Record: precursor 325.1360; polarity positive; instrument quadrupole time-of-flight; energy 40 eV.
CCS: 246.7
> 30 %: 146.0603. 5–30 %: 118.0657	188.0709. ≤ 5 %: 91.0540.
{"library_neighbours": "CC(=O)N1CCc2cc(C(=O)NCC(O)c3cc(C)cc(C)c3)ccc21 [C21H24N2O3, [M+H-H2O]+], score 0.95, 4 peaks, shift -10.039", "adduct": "[M+H]+", "formula": "C16H18F2N2O3", "smiles": "CC(=O)N1CCc2cc(C(=O)N3CC(F)(F)CC3CO)ccc21"}
